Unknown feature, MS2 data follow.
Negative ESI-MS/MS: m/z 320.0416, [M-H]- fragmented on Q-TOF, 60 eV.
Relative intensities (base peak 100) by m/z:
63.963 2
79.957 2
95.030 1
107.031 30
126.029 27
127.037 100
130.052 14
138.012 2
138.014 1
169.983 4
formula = C12H13F2NO5S
smiles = O=C(O)C1COCCN1S(=O)(=O)Cc1cccc(F)c1F
